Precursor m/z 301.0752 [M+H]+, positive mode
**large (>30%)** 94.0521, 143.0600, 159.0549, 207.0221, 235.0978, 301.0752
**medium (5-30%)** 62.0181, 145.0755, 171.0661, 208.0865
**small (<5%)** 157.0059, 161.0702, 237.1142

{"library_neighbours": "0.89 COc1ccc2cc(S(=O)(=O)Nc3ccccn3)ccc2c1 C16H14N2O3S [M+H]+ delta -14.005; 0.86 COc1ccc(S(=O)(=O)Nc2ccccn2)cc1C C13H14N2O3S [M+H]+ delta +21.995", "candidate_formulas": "C14H12N4O2S (-0.6 ppm), C12H14FN2O4P (+1.3 ppm), C9H15F3N4S2 (-3.7 ppm); 26 CHNOPSFCl formulas within 5 ppm", "formula": "C14H12N4O2S", "fragments": "207.0221 C9H7N2O2S+, 157.0059 C5H5N2O2S+, 145.0755 C9H9N2+, 94.0521 C5H6N2+", "smiles": "O=S(=O)(Nc1ccccn1)c1ccc(-n2cccn2)cc1", "instrument": "Orbitrap ID-X", "collision_energy": "NCE 30%"}
